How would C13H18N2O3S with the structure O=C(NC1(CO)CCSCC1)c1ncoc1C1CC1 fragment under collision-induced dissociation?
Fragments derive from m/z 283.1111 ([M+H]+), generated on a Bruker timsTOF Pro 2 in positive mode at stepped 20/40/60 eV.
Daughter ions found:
136.040 999 C7H6NO2+
153.067 611 C7H9N2O2+
108.045 264 C6H6NO+
131.053 130 C6H11OS+
283.112 112 C13H19N2O3S+
113.043 88 C6H9S+
80.051 80
79.056 72 C6H7+
85.012 61 C4H5S+
77.040 53
265.101 44 C13H17N2O2S+
Collision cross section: 165.6
